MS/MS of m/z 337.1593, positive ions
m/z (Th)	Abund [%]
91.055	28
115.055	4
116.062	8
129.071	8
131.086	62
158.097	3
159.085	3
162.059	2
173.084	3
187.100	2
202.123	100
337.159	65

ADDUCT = [M+H]+
FORMULA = C17H24N2O3S
NAME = N-[2-(1,1-dioxo-1lambda6-thiomorpholin-4-yl)ethyl]-1-(2-methylphenyl)cyclopropane-1-carboxamide
SMILES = C1CS(=O)(=O)CCN1CCNC(=O)C1(c2ccccc2C)CC1
INSTRUMENT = Bruker timsTOF Pro 2
COLLISION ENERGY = 20/40/60 eV combined
CCS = 184.5
